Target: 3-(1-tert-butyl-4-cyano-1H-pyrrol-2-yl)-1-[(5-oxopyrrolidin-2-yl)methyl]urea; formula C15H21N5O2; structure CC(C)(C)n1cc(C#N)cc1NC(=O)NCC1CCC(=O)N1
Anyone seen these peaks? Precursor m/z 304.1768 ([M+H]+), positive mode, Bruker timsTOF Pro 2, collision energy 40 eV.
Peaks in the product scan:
LARGE [>30%] at m/z 134.0362, 98.0608.
MEDIUM [5-30%] at m/z 115.0874, 108.0557, 141.0671, 106.0409.
SMALL [<5%] at m/z 91.0303, 70.0655, 136.0384, 81.0459, 143.0712.
CCS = 185.7
